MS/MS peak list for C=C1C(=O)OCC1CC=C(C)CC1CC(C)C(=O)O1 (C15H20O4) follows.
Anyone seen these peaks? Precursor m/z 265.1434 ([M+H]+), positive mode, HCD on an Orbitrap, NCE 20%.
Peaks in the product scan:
119.086   30 C9H11+
121.101   28 C9H13+
133.101   14 C10H13+
145.101   16 C11H13+
147.117   24 C11H15+
173.097   12 C12H13O+
173.133   48 C13H17+
175.149   13 C13H19+
177.091   17 C11H13O2+
183.117   16 C14H15+
201.128   63 C14H17O+
217.123   18 C14H17O2+
219.139   96 C14H19O2+
229.123   49 C15H17O2+
247.133   72 C15H19O3+
265.144   100 C15H21O4+
